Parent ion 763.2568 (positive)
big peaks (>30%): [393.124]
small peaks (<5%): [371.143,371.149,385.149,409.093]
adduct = [2M+Na]+
formula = C20H19FN2O4
precursor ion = C40H38F2N4NaO8+
instrument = Bruker timsTOF Pro 2
collision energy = 20 eV
ccs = 260.6
